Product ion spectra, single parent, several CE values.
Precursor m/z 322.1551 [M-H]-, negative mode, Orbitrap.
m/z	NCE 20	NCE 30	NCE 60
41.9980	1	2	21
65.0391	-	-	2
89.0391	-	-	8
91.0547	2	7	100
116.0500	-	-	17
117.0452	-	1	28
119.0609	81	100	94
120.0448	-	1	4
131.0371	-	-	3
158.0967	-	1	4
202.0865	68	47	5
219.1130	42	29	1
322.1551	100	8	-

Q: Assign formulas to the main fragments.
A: 219.1130 C12H15N2O2-, 202.0865 C12H12NO2-, 119.0609 C7H7N2-, 117.0452 C7H5N2-, 116.0500 C8H6N-, 41.9980 CNO-
Q: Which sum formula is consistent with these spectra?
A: C19H21N3O2
Q: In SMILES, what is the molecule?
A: N(C(=O)c1ccccc1)C(C(=O)NN=Cc1ccccc1)C(C)C
